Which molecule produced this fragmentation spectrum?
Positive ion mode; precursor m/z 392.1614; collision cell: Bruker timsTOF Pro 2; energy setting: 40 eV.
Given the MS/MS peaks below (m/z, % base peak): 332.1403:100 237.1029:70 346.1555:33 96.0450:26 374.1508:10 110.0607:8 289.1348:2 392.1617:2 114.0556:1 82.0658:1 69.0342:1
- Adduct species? [M+H]+
- State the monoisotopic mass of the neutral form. 391.1532
- Ion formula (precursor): C22H22N3O4+
- Annotate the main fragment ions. 346.1555 C21H20N3O2+, 332.1403 C20H18N3O2+, 237.1029 C15H13N2O+
- Determine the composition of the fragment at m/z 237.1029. C15H13N2O+
- What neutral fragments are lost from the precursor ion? CH2O2 (formic acid (or H2O + CO)) to 346.1555; C2H4O2 (acetic acid) to 332.1403
- Molecular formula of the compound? C22H21N3O4
- What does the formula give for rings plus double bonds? 14
- functional_groups: carboxylic acid; benzene ring; pyridine; pyrimidine
- Proposed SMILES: O=c1[nH]c(C=Cc2ccc(Oc3cccnc3)c(C)c2)nc(C)c1CCC(=O)O
